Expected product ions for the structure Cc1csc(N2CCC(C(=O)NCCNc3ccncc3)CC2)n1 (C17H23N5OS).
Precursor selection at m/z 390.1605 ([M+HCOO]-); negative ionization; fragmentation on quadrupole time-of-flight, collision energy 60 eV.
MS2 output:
strong (above 30% of base peak) | 113.0169 [C4H5N2S-], 112.0095, 93.0451 [C5H5N2-]
weak (below 5%) | 261.1006, 181.0780, 136.0838, 134.0734 [C7H8N3-], 131.0609, 122.0610 [C7H8NO-], 107.0570, 99.0069, 79.0296 [C4H3N2-]
CCS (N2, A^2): 213.8
